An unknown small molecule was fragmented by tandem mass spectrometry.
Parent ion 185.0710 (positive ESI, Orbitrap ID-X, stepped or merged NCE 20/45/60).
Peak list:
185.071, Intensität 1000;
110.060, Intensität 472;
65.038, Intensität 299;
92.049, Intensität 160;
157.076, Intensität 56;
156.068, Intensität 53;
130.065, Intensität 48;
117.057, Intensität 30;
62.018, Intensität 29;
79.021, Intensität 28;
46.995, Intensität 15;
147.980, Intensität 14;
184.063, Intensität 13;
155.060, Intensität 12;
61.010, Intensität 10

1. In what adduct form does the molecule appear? [M+H-H2O]+
2. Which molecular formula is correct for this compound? C11H10N2O2
3. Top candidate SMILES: O=C(O)c1cccn1Cc1ccccn1
4. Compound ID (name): 1-(pyridin-2-ylmethyl)-1H-pyrrole-2-carboxylic acid
